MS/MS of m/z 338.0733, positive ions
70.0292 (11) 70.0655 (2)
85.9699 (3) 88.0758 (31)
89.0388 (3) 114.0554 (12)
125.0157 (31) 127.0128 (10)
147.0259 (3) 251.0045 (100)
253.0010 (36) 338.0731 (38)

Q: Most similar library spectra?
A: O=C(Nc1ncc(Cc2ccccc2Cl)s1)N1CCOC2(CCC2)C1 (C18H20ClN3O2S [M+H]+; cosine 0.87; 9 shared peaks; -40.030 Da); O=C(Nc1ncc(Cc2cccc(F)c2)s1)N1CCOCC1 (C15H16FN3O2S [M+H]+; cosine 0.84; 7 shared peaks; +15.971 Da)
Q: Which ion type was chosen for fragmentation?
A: [M+H]+
Q: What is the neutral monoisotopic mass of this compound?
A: 337.0652
Q: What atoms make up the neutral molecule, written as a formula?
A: C15H16ClN3O2S
Q: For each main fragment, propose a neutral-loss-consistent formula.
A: 251.0045 C11H8ClN2OS+; 125.0157 C7H6Cl+; 88.0758 C4H10NO+
Q: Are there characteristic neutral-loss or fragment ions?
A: 125.0157 = chlorobenzyl
Q: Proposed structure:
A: O=C(Nc1ncc(Cc2ccccc2Cl)s1)N1CCOCC1
Q: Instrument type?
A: Bruker timsTOF Pro 2
Q: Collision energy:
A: stepped 20/40/60 eV
Q: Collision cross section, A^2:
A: 179.9
